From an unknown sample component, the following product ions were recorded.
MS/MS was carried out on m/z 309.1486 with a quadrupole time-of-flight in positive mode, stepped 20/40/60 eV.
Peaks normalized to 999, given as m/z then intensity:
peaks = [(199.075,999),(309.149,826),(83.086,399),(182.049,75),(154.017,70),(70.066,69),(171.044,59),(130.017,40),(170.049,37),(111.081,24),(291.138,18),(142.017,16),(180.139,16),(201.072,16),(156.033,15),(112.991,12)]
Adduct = [M+H]+
Fragments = 199.075 C8H12ClN4+, 182.049 C8H9ClN3+, 83.086 C6H11+
Diagnostic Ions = 70.066 = pyrrolinium (proline/pyrrolidine immonium)
Formula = C15H21ClN4O
Rdbe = 7
Smiles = O=C(C1CCCCC1)N1CCC(Nc2ncc(Cl)cn2)C1
